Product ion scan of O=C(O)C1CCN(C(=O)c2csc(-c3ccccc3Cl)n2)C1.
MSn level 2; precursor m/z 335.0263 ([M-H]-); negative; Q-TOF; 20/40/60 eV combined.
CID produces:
- 335.0247 = 898
- 291.0360 = 329
- 236.9892 = 68
- 193.9833 = 999
- 154.0322 = 32
Collision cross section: 186.3
